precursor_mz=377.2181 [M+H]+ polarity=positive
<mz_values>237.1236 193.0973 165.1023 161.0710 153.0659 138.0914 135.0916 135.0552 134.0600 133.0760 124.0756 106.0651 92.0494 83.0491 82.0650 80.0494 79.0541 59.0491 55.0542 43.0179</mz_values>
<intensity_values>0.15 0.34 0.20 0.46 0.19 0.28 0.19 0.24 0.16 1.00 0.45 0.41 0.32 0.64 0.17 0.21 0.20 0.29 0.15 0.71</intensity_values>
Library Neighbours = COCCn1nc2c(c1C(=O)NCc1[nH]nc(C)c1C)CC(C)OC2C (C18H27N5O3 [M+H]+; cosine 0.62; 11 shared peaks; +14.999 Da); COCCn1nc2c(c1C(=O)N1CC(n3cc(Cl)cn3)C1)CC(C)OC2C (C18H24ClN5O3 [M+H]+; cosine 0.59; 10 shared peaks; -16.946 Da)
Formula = C19H28N4O4
Smiles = COCCn1nc2c(c1C(=O)NCCc1nc(C)oc1C)CC(C)OC2C
Instrument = Orbitrap ID-X
Collision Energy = NCE 60
